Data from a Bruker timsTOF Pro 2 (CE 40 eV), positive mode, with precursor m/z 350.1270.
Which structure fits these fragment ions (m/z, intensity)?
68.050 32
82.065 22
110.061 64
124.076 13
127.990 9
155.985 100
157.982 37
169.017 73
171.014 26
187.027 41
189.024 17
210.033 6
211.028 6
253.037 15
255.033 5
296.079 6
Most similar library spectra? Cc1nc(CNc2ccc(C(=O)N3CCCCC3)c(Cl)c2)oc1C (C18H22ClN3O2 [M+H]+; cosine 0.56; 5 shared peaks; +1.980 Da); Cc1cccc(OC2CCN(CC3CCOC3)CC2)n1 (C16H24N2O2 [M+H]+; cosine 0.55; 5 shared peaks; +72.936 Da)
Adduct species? [M+H]+
Which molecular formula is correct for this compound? C17H20ClN3O3
What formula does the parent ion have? C17H21ClN3O3+
Structure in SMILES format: Cc1noc(C)c1CN(C)C(=O)c1cnc(OCC2CC2)c(Cl)c1
